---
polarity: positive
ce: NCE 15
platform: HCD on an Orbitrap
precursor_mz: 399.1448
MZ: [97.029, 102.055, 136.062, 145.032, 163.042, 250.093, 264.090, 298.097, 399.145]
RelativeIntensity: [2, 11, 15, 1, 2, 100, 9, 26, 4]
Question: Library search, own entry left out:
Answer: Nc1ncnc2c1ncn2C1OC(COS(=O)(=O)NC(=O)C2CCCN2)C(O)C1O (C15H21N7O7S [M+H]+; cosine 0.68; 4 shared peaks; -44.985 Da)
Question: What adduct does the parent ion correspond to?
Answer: [M]+
Question: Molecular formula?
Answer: C15H23N6O5S+
Question: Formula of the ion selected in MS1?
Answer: C15H23N6O5S+
Question: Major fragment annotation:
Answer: 298.097 C11H16N5O3S+, 250.093 C10H12N5O3+, 136.062 C5H6N5+
Question: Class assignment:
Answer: 5-deoxy-5-thionucleosides
Question: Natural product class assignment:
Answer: Carbohydrates; Nucleosides; Purine nucleos(t)ides
Question: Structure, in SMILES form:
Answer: C[S+](CCC(N)C(=O)O)CC1OC(n2cnc3c(N)ncnc32)C(O)C1O
Question: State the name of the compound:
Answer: S-adenosyl-L-methionine
Question: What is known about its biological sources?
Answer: Homo sapiens, Arabidopsis thaliana
